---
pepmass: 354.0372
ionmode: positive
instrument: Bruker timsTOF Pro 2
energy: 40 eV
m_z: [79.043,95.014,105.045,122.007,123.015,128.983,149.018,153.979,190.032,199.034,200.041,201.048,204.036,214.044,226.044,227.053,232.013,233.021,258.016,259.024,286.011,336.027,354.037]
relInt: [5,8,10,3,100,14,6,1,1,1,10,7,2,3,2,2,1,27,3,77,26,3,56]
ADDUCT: [M+H]+
CANDIDATE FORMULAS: C8H11F4N3O6S (-1.5 ppm), C17H11N3O2S2 (+1.9 ppm), C22H5F2NO2 (+3.1 ppm), C10H14ClFN5O2PS (+5.9 ppm), C14H13Cl2N5S (+8.6 ppm); 132 CHNOPSFCl formulas within 10 ppm
FORMULA: C17H11N3O2S2
FRAGMENTS: 286.011 C13H8N3OS2+; 233.021 C11H9N2S2+; 149.018 C7H5N2S+; 95.014 C5H3O2+; 79.043 C5H5N+
RDBE: 14
SMILES: O=C(Nc1sc(-c2cccnc2)nc1-c1cccs1)c1ccco1
